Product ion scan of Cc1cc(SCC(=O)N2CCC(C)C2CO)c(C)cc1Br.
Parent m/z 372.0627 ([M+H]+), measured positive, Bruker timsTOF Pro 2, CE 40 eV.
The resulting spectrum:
x 69.0698, rel 2 / x 81.0697, rel 3 / x 82.0656, rel 3 / x 96.0812, rel 3 / x 98.0968, rel 39 / x 99.0806, rel 2 / x 114.0921, rel 2 / x 116.0533, rel 4 / x 116.1074, rel 100 / x 139.0992, rel 3 / x 149.0424, rel 2 / x 150.0500, rel 45 / x 178.0452, rel 3 / x 228.9675, rel 5
CCS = 174.0
